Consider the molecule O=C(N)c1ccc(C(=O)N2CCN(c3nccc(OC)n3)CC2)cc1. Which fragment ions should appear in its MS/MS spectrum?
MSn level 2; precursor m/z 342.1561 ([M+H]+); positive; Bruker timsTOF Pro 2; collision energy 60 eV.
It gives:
Abundant [>30%]: 103.0185 [C7H3O+] 148.0399 [C8H6NO2+]. Less abundant [5-30%]: 120.0451 [C7H6NO+] 75.0236 [C6H3+] 92.0500 [C6H6N+]. Low abundance [<5%]: 74.0159 [C6H2+].
